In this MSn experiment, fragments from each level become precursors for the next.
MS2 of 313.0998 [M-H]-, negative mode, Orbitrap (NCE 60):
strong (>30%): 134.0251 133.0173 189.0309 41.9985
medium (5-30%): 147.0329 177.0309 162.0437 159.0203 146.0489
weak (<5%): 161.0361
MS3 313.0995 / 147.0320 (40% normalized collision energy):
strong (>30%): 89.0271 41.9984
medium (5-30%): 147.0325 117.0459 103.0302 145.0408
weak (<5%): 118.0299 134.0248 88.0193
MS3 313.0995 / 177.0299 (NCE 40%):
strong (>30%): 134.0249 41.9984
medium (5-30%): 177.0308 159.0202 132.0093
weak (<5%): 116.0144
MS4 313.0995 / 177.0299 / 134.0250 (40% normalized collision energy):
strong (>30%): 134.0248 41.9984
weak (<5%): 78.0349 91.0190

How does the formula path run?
C17H14FN2O3-, minus C9H9F gives C8H5N2O3-, minus CHNO gives C7H4NO2-
Question: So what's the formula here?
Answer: C17H15FN2O3
Question: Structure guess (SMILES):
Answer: CC(CNC(=O)c1cccc2[nH]c(=O)oc12)c1cccc(F)c1
